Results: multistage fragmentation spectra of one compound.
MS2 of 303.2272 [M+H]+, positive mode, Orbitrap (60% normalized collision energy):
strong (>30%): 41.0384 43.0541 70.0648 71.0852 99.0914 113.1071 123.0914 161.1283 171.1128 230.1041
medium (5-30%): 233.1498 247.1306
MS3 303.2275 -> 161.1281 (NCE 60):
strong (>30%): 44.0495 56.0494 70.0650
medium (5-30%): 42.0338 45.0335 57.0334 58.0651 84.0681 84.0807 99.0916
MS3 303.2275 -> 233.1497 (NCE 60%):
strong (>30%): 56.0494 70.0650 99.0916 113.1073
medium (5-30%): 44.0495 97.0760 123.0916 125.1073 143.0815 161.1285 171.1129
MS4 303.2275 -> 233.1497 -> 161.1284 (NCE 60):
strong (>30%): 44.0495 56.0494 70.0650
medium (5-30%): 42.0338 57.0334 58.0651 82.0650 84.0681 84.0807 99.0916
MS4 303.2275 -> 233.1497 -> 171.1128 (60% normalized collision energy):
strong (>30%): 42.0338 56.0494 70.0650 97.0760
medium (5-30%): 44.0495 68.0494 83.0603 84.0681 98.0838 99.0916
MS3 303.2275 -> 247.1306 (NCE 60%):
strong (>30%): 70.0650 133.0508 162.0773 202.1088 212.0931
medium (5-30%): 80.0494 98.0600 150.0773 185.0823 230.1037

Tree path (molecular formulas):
C15H31N2O4+ -(C8H14O2)-> C7H17N2O2+
C15H31N2O4+ -(C5H10)-> C10H21N2O4+ -(C3H4O2)-> C7H17N2O2+
C15H31N2O4+ -(C5H10)-> C10H21N2O4+ -(C2H6O2)-> C8H15N2O2+
- Which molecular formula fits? C15H30N2O4
- Inferred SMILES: CCOC(=O)N1CCN(CC(O)COC(C)(C)CC)CC1
